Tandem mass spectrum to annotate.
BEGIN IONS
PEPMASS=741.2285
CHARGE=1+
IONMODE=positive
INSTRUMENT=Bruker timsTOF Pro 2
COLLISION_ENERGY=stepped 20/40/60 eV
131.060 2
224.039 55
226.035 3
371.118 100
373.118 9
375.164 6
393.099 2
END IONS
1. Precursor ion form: [2M+H]+
2. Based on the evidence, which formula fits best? C18H18N4O3S
3. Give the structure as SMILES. O=C(NCc1nc2ccccc2[nH]1)c1ccc(N2CCCS2(=O)=O)cc1
